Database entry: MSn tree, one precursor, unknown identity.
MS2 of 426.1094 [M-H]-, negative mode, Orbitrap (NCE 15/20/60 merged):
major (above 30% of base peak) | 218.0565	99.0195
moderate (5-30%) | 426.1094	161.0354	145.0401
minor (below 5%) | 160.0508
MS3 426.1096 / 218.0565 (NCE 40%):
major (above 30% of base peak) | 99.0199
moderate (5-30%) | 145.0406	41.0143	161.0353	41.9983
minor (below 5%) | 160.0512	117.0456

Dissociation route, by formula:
C24H16N3O5-, minus C14H8O2 gives C10H8N3O3-
{"formula": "C24H17N3O5", "smiles": "O=C(COC(=O)Cc1coc2ccc3ccccc3c12)Nc1nnc(-c2ccccc2)o1", "name": "LtaS-IN-1"}
